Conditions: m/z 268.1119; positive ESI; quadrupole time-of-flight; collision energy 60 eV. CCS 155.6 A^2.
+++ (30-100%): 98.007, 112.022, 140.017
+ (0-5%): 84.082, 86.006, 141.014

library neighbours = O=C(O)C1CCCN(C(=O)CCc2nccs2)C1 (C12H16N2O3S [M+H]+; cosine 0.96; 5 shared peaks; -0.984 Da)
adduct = [M+H]+
candidate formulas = C12H17N3O2S (+1.8 ppm), C17H14FNO (-4.9 ppm), C9H15F2N3O4 (+5.8 ppm); 19 CHNOPSFCl formulas within 10 ppm
formula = C12H17N3O2S
fragments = 140.017 C6H6NOS+; 112.022 C5H6NS+; 98.007 C4H4NS+; 84.082 C5H10N+
groups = amide; piperidine; thiazole
smiles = NC(=O)C1CCCCN1C(=O)CCc1nccs1
